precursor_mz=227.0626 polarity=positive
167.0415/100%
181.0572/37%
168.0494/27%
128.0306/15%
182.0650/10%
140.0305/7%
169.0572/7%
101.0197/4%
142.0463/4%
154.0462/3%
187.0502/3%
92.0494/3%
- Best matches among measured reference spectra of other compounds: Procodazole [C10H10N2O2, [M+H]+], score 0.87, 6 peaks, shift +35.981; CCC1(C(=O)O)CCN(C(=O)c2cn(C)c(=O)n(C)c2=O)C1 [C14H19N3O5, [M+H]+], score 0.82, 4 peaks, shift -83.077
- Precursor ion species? [M+H]+
- Which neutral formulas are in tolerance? C10H8F2N2O2 (-0.3 ppm), C15H11Cl (+1.7 ppm), C11H12FO2P (-2.5 ppm), C7H15ClN2O2S (+4.6 ppm), C13H7FN2O (+4.8 ppm); 8 CHNOPSFCl formulas within 5 ppm
- Which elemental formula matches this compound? C10H8F2N2O2
- Main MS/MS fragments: 181.0572 C9H7F2N2+, 168.0494 C8H6F2N2+, 167.0415 C8H5F2N2+
- SMILES: Cc1nc2cc(F)c(F)cc2n1CC(=O)O
- Instrument: Orbitrap ID-X
- CE: NCE 60%
